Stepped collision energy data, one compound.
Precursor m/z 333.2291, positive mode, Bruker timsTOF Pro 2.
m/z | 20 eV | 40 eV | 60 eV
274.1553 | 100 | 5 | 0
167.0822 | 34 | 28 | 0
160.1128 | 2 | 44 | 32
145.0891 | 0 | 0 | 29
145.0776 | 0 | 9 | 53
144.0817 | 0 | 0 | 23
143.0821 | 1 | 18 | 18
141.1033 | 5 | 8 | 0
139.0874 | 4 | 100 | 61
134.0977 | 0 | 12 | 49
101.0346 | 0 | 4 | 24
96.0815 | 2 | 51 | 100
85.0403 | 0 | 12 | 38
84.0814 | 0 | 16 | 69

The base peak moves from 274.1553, C15H20N3O2+, at the lowest energy to 96.0815, C6H10N+, at the highest.
Adduct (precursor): [M+H]+. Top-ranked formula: C18H28N4O2. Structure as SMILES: CCCNC(=O)NC(=O)CN1CCC(Nc2ccc(C)cc2)CC1.
